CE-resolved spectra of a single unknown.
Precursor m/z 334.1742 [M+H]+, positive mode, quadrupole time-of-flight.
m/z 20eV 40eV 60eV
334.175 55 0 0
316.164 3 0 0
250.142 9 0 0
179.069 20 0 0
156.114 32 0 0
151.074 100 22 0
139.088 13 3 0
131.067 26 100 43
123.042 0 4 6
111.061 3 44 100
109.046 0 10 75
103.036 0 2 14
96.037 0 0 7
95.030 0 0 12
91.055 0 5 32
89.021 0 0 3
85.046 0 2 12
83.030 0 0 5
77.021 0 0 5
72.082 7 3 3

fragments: 179.069 C8H10F3O+, 156.114 C7H14N3O+, 151.074 C7H10F3+, 131.067 C7H9F2+, 103.036 C5H5F2+, 85.046 C5H6F+
formula: C15H22F3N3O2
smiles: Cc1noc(C(NC(=O)C2CCCC(C(F)(F)F)C2)C(C)C)n1
